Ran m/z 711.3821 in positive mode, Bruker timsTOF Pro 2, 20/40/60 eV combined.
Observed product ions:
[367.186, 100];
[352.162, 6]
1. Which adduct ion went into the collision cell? [2M+Na]+
2. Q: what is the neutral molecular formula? C17H24N6O2
3. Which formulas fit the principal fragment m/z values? 367.186 C17H24N6NaO2+
